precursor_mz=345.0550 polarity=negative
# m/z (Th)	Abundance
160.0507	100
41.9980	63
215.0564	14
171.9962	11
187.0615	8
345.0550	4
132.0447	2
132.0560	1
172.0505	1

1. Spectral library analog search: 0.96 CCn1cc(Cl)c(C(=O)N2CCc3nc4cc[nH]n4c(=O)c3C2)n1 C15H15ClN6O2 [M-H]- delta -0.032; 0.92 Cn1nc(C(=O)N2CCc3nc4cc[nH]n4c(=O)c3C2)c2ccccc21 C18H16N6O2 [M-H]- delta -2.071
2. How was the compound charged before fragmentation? [M-H]-
3. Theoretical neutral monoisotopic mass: 346.0633
4. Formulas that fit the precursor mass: C16H12ClFN4O2 (-2.9 ppm), C11H14F4N2O4S (+3.6 ppm), C9H17ClFN4O5P (+3.9 ppm); 66 CHNOPSFCl formulas within 5 ppm
5. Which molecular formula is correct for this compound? C16H12ClFN4O2
6. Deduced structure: O=C(c1cc(F)ccc1Cl)N1CCc2nc3cc[nH]n3c(=O)c2C1
7. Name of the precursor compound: 7-(2-chloro-5-fluorobenzoyl)-5,6,7,8-tetrahydropyrazolo[1,5-a]pyrido[4,3-d]pyrimidin-9(1H)-one
8. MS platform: Orbitrap ID-X
9. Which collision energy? NCE 45%
